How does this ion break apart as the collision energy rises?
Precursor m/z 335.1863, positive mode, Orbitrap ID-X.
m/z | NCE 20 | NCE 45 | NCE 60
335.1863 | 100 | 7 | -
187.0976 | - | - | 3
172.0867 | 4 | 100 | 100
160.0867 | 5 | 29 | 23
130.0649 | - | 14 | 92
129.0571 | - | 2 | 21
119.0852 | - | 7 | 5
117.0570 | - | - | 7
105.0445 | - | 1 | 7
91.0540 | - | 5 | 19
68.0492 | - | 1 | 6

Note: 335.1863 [C20H23N4O+] is the top peak at low CE, replaced by 172.0867 [C10H10N3+] once the energy is high.
Adduct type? [M+H]+
Can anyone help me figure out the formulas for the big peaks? 172.0867 C10H10N3+, 160.0867 C9H10N3+, 130.0649 C9H8N+, 129.0571 C9H7N+, 91.0540 C7H7+
Formula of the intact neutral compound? C20H22N4O
SMILES: c1(C(CC)C(=O)NCc2cc(-c3ccccn3)nn2C)ccccc1
